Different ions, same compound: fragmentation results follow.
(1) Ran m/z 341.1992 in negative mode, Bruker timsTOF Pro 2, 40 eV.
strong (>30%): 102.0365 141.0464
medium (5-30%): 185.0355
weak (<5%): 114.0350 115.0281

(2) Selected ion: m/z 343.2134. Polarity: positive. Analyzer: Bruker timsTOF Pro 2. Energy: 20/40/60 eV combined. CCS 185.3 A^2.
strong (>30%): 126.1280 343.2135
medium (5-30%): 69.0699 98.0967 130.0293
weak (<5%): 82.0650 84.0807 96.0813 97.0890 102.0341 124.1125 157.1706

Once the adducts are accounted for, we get 342.2065 from 341.1992 as [M-H]-, 342.2061 from 343.2134 as [M+H]+.
Formula	C19H26N4O2
Fragments	from the [M-H]- precursor, 185.0355 C10H5N2O2-, 141.0464 C9H5N2-, 102.0365 C7H4N-
Smiles	CCN1CCC(N(C)C(=O)CNC(=O)c2ccc(C#N)cc2)C(C)C1
Name	2-[(4-cyanophenyl)formamido]-N-(1-ethyl-3-methylpiperidin-4-yl)-N-methylacetamide
